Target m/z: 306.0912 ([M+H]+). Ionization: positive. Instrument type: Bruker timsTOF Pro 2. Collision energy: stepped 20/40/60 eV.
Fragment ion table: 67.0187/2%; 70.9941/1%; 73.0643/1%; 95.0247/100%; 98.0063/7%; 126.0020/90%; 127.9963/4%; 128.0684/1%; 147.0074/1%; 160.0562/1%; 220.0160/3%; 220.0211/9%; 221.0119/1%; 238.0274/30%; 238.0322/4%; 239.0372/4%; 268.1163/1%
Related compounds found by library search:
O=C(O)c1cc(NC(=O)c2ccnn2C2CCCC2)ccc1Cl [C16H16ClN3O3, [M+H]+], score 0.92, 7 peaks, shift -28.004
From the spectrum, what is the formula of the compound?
C14H15N3O3S
Key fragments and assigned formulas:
238.0274 C9H8N3O3S+, 126.0020 C5H4NOS+, 95.0247 C4H3N2O+
In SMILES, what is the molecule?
O=C(O)c1csc(NC(=O)c2ccnn2C2CCCC2)c1
